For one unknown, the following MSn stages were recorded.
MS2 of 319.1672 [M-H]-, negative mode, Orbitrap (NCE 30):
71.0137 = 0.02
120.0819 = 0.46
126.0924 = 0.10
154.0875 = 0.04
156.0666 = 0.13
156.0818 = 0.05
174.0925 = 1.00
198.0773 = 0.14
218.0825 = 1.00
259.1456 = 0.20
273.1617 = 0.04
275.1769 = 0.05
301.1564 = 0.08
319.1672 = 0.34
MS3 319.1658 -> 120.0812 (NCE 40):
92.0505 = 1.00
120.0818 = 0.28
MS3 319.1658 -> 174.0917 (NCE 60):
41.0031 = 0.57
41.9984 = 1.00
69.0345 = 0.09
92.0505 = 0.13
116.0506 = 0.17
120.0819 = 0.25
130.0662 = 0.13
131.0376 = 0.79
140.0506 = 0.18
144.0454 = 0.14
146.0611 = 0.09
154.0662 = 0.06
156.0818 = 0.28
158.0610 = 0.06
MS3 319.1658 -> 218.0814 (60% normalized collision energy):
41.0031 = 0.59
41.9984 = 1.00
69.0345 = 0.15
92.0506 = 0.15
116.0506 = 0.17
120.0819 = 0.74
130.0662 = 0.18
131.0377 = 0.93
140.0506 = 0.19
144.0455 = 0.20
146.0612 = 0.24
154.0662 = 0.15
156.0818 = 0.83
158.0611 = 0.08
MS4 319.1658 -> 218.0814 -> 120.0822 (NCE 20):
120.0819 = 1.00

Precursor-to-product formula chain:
C17H23N2O4- -(C9H13NO4)-> C8H10N-
C17H23N2O4- -(C6H11NO3)-> C11H12NO-
C17H23N2O4- -(C5H11NO)-> C12H12NO3- -(C4H2O3)-> C8H10N-
formula: C17H24N2O4
smiles: CCc1ccccc1NC(=O)CC(NCC1CCCO1)C(=O)O
